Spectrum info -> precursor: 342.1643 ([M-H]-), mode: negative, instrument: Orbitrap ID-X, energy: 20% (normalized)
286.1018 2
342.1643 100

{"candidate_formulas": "C19H25N3OS (-0.7 ppm), C17H27FNO3P (+0.9 ppm), C16H23F2N3O3 (+2.4 ppm), C13H28Cl2FN5 (+2.9 ppm); 20 CHNOPSFCl formulas within 5 ppm", "formula": "C19H25N3OS", "smiles": "CCC(C(=O)Nc1c2c(nn1C(C)(C)C)CSC2)c1ccccc1"}
